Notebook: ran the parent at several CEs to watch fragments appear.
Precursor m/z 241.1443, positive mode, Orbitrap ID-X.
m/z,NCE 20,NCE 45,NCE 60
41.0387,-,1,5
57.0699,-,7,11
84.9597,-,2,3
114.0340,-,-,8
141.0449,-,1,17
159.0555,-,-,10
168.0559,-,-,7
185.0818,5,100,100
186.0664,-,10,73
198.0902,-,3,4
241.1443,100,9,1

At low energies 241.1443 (C14H17N4+) dominates the spectrum; 185.0818 (C10H9N4+) does so at high energies.
ADDUCT	[M+H]+
FRAGMENTS	185.0818 C10H9N4+, 57.0699 C4H9+
FORMULA	C14H16N4
CLASS	Quinolines and derivatives / Imidazoquinolines
SMILES	CC(C)Cn1cnc2c(N)nc3ccccc3c21
NAME	Imiquimod
